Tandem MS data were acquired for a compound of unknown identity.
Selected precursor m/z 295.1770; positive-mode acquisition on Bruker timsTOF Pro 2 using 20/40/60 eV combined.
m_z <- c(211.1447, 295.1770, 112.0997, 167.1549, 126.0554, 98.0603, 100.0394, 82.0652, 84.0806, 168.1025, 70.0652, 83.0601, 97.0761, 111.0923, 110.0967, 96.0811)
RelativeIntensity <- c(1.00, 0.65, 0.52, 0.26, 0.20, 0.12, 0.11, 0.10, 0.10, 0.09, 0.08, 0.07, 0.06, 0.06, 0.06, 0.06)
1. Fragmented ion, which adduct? [M+H]+
2. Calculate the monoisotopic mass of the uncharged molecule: 294.1692
3. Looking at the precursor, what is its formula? C14H23N4O3+
4. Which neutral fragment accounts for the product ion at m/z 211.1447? C3H4N2O
5. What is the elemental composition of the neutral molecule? C14H22N4O3
6. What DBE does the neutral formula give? 6
7. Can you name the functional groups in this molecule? lactone, tertiary amine
8. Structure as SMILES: C1CN(Cc2noc(C)n2)CCN(C2CC(C)OC2=O)C1
